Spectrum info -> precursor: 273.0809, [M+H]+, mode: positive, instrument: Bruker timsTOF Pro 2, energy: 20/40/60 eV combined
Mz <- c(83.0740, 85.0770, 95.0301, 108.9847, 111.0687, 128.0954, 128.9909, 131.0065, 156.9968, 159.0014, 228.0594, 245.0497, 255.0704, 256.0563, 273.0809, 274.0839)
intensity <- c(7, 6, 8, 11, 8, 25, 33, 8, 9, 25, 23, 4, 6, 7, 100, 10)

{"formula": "C12H14ClFN2O2", "smiles": "NC1CCN(C(=O)COc2ccc(F)c(Cl)c2)C1"}
